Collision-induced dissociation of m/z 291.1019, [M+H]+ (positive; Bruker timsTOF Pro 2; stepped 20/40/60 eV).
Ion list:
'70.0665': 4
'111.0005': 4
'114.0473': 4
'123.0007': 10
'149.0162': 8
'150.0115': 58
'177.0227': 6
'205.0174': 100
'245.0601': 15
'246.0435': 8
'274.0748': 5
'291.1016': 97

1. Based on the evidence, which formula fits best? C14H15ClN4O
2. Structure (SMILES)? NC1CCN(C(=O)c2cc(-c3ccc(Cl)cc3)n[nH]2)C1
